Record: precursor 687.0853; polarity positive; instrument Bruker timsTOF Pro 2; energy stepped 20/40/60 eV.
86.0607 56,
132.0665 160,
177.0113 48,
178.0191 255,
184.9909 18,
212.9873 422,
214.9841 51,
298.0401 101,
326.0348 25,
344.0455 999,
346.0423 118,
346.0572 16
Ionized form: [2M+H]+. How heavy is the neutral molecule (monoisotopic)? 343.0378. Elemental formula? C15H15Cl2NO4. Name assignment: 4-[2-(3,4-dichlorophenyl)cyclopropanecarbonyl]morpholine-3-carboxylic acid. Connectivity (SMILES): O=C(O)C1COCCN1C(=O)C1CC1c1ccc(Cl)c(Cl)c1.
